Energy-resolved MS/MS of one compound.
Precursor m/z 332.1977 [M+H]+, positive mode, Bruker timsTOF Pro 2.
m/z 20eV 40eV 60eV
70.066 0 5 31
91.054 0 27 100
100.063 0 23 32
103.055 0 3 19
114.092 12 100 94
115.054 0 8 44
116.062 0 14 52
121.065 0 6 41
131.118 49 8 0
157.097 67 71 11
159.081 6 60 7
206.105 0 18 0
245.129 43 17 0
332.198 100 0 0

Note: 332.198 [C18H26N3O3+] is the top peak at low CE, replaced by 91.054 [C7H7+] once the energy is high.
- Which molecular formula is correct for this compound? C18H25N3O3
- Putative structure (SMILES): C#CCOc1ccc(CCNC(=O)NCCN2CCOCC2)cc1
- Which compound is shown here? 3-[2-(morpholin-4-yl)ethyl]-1-{2-[4-(prop-2-yn-1-yloxy)phenyl]ethyl}urea
